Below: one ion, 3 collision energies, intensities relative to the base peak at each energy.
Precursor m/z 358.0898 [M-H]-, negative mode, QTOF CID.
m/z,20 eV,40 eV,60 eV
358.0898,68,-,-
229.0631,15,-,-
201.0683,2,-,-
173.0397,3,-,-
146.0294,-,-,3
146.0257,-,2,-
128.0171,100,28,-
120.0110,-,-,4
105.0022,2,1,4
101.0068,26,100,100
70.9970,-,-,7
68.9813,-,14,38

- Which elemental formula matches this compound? C14H21N3O4S2
- Putative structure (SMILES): COCc1ncsc1C(=O)NC1CCN(S(=O)(=O)C2CC2)CC1
